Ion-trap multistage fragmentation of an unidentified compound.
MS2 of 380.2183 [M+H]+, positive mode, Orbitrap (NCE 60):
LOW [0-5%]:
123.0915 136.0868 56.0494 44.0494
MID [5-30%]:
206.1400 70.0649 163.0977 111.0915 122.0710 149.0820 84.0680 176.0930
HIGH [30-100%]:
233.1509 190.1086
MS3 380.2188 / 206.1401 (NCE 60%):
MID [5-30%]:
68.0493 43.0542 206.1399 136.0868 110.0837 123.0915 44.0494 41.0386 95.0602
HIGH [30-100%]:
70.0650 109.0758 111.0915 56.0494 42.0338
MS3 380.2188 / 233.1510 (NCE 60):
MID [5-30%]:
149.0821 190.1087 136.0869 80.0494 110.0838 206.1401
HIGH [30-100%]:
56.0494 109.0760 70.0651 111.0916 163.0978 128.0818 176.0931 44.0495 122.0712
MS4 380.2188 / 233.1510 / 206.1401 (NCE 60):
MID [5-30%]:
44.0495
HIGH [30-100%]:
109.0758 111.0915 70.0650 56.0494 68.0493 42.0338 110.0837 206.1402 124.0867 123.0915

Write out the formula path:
C20H26N7O+, minus C10H10N2O gives C10H16N5+
C20H26N7O+, minus C9H9NO gives C11H17N6+, minus CHN gives C10H16N5+
1. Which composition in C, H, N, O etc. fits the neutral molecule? C20H25N7O
2. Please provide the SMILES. CCc1ccc(NC(=O)N2CCN(c3cnn4c(CC)nnc4c3)CC2)cc1
3. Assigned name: 4-{3-ETHYL-[1,2,4]TRIAZOLO[4,3-B]PYRIDAZIN-7-YL}-N-(4-ETHYLPHENYL)PIPERAZINE-1-CARBOXAMIDE
